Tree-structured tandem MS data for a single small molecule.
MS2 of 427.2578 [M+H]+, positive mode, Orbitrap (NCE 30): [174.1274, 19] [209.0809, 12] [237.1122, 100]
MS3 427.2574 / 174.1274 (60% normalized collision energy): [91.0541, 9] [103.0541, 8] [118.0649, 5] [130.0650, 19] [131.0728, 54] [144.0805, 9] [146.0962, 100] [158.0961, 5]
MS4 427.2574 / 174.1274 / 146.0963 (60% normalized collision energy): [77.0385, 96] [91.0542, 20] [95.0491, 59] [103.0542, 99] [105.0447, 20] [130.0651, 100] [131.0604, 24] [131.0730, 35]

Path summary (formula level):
C25H35N2O4+, minus C13H19NO4 gives C12H16N+, minus C2H4 gives C10H12N+
formula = C25H34N2O4
smiles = CCOc1cc(C(=O)NCCc2ccc3c(c2)CCCN3C)cc(OCC)c1OCC
